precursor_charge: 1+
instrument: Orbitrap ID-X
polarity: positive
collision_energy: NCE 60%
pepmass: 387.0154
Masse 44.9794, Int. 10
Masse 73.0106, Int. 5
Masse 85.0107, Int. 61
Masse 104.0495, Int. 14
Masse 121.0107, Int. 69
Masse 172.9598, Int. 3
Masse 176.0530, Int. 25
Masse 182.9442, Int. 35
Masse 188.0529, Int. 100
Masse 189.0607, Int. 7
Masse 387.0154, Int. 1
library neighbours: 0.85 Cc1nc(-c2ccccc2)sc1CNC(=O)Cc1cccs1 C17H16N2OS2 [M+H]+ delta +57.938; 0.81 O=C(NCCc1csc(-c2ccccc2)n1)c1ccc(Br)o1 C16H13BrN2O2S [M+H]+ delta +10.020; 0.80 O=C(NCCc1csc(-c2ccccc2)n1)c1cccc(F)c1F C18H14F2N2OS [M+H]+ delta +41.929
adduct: [M+H]+
formula: C18H15BrN2OS
smiles: Cc1nc(-c2ccccc2)sc1CNC(=O)c1cccc(Br)c1
